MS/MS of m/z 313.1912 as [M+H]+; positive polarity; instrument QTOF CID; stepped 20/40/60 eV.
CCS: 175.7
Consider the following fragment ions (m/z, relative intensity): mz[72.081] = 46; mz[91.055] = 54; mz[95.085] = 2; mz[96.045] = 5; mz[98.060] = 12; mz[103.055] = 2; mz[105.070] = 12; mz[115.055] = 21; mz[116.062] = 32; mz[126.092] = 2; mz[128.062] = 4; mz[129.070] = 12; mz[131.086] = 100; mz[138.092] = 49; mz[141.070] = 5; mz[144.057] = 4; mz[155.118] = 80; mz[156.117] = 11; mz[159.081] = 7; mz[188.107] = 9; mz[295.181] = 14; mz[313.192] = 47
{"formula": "C19H24N2O2", "smiles": "O=C(CC=Cc1ccc(C)cc1)NCC1CC(=O)N(C2CC2)C1"}
